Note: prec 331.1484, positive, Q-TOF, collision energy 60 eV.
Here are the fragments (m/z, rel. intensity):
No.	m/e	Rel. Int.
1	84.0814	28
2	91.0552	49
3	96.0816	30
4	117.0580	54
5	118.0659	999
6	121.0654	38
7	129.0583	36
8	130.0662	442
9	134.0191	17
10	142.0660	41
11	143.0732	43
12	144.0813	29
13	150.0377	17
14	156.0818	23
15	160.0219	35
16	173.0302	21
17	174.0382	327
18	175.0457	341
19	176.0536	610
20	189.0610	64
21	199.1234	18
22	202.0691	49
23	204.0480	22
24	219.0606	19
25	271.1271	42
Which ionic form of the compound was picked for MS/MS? [M+H]+. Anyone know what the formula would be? C18H22N2O2S. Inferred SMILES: Cc1cnccc1-c1ccc(C(=O)N2CCCCC2COC)s1.
